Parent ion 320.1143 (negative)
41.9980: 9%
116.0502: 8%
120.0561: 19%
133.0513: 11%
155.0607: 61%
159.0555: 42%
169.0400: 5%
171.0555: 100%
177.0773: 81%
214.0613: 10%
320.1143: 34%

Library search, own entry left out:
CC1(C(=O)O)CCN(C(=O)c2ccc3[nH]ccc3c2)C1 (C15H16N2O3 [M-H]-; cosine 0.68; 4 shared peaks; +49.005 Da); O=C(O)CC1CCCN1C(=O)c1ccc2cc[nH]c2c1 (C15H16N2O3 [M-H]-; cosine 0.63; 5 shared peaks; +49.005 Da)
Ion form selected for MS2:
[M-H]-
Suggest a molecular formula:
C17H15N5O2
Q: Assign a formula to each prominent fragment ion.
177.0773 C8H9N4O-; 171.0555 C10H7N2O-; 159.0555 C9H7N2O-; 155.0607 C10H7N2-; 133.0513 C6H5N4-; 120.0561 C6H6N3-; 116.0502 C8H6N-; 41.9980 CNO-
Compound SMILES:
Cn1cccc1-c1noc(CNC(=O)c2ccc3[nH]ccc3c2)n1
Instrument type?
Orbitrap ID-X
CE:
NCE 30%
